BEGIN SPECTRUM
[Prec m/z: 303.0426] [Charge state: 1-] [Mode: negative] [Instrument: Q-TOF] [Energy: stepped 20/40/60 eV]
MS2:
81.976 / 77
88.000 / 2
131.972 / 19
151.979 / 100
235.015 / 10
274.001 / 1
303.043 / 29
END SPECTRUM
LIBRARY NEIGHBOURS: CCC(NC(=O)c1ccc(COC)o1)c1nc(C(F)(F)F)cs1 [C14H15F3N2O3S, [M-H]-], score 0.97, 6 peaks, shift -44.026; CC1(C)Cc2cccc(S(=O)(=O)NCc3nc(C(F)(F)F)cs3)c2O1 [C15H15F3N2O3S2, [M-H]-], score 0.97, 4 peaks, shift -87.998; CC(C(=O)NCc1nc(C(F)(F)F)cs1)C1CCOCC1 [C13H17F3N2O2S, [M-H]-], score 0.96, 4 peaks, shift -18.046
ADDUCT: [M-H]-
NEUTRAL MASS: 304.0493
CANDIDATE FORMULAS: C12H11F3N2O2S (+1.8 ppm), C11H16ClF3O2S (-4.2 ppm), C17H9ClN4 (-5.6 ppm), C8H14ClFN2O7 (+8.3 ppm), C11H17N2O2PS2 (+9.8 ppm); 72 CHNOPSFCl formulas within 10 ppm
FORMULA: C12H11F3N2O2S
SMILES: CCC(NC(=O)c1ccco1)c1nc(C(F)(F)F)cs1
NAME: N-{1-[4-(trifluoromethyl)-1,3-thiazol-2-yl]propyl}furan-2-carboxamide
